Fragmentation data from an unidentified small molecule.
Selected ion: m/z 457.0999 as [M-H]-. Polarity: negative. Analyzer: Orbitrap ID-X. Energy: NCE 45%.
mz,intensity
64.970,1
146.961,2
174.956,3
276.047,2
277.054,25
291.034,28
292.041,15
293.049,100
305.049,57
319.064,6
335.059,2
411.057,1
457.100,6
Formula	C21H22N4O4S2
Name	RIP2 kinase inhibitor 1
Smiles	C(CO)Oc1cc2ncnc(Nc3ccc4scnc4c3)c2cc1S(=O)(=O)C(C)(C)C
